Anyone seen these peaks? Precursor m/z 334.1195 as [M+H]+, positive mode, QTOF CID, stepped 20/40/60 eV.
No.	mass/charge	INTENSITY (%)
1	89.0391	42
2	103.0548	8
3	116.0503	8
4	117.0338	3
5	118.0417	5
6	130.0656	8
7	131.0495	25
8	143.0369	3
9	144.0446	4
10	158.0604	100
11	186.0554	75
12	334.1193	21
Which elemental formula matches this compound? C19H15N3O3. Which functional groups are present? methoxy; benzene ring; pyridine. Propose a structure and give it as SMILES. COc1ccccc1-c1noc(-c2cc3ccccc3c(=O)n2C)n1.
